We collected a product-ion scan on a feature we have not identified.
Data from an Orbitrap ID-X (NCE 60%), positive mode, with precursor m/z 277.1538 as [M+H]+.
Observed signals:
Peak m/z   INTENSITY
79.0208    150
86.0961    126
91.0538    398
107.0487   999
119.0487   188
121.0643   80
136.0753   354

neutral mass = 276.1474
formula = C15H20N2O3
groups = lactam, phenol, benzene ring, piperazine
smiles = CC(C)CC1NC(=O)C(Cc2ccc(O)cc2)NC1=O
name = cyclo(L-Tyr-L-Leu)
